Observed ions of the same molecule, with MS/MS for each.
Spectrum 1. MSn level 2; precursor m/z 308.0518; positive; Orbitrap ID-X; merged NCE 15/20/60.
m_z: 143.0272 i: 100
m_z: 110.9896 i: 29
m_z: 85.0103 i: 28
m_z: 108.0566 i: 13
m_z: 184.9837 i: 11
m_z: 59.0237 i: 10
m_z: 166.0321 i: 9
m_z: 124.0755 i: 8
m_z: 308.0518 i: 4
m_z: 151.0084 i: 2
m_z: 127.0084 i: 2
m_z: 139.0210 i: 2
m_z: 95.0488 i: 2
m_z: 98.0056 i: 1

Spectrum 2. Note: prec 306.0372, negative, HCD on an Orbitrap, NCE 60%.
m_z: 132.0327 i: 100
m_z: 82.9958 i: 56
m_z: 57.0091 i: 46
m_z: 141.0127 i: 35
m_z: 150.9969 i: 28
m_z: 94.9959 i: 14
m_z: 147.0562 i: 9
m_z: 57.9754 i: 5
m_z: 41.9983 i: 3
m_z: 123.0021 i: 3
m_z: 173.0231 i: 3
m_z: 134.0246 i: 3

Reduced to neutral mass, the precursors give 307.0445 from 308.0518 as [M+H]+, 307.0445 from 306.0372 as [M-H]-.
{"formula": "C13H13N3O2S2", "fragments": "from the [M-H]- precursor, 141.0127 C5H5N2OS-, 94.9959 C5H3S-, 82.9958 C4H3S-, 57.9754 CNS-, 57.0091 CHN2O-", "smiles": "C(=O)(NNC(=S)Nc1ccc(OC)cc1)c1cccs1", "name": "1-(4-methoxyphenyl)-3-(thiophene-2-carbonylamino)thiourea"}
